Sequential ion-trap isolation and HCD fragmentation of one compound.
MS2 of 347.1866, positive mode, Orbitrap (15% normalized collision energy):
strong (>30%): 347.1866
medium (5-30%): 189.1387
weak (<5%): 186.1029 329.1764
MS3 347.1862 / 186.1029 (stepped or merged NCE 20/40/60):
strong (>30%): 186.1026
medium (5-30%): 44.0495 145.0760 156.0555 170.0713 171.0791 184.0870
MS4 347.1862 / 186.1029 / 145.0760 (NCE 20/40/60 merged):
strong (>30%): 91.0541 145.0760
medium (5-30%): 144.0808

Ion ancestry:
C21H23N4O+, minus C10H11NO gives C11H12N3+, minus C2H3N gives C9H9N2+
What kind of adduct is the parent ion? [M+H]+
What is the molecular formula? C21H22N4O
Annotation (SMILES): n1cc2cc(CC(=O)N3CC4CN(c5ccccc5)CC4C3)ccc2[nH]1
